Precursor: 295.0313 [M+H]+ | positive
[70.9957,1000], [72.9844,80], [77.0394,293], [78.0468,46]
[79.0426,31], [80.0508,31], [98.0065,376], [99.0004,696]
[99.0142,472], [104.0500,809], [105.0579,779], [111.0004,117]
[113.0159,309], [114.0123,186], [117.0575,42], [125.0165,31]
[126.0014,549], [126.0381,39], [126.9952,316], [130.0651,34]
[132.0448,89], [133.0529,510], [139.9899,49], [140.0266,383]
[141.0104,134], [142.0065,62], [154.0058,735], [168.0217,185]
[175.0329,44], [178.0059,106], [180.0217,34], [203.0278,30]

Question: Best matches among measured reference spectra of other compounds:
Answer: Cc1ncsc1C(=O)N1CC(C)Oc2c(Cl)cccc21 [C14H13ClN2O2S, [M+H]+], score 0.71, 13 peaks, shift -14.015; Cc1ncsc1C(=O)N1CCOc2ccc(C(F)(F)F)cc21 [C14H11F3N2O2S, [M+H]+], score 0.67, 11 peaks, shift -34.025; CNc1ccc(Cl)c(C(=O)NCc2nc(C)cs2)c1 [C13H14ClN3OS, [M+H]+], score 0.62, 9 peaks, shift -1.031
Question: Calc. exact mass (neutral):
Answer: 294.0230
Question: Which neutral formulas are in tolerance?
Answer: C8H6ClF3N6O (-1.2 ppm), C9H4F2N8S (-2.5 ppm), C13H11ClN2O2S (+3.6 ppm); 74 CHNOPSFCl formulas within 10 ppm
Question: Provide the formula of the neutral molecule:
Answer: C13H11ClN2O2S
Question: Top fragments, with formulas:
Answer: 154.0058 C7H5ClNO+; 140.0266 C7H7ClN+; 126.0014 C5H4NOS+; 105.0579 C7H7N+; 104.0500 C7H6N+; 99.0142 C4H5NS+; 99.0004 C3H3N2S+; 98.0065 C4H4NS+
Question: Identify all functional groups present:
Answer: amide; benzene ring; thiazole; aryl chloride
Question: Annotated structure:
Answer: Cc1ncsc1C(=O)N1CCOc2c(Cl)cccc21
Question: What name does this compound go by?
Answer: 8-chloro-4-(4-methyl-1,3-thiazole-5-carbonyl)-3,4-dihydro-2H-1,4-benzoxazine
Question: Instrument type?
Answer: Bruker timsTOF Pro 2
Question: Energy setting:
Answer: 60 eV
Question: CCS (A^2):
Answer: 165.6
